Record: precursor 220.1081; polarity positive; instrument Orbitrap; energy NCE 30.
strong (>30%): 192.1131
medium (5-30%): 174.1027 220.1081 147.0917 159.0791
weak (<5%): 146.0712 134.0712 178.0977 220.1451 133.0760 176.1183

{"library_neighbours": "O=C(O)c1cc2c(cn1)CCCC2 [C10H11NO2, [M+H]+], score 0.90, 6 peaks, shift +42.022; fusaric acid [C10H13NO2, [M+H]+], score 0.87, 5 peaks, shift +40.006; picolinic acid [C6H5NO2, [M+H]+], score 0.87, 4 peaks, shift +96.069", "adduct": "[M+H]+", "formula": "C11H13N3O2", "fragments": "192.1131 C10H14N3O+; 174.1027 C10H12N3+; 159.0791 C9H9N3+; 146.0712 C8H8N3+", "groups": "carboxylic acid, pyrazole, pyrimidine", "smiles": "Cc1cc(C(=O)O)nc2c(C(C)C)cnn12"}
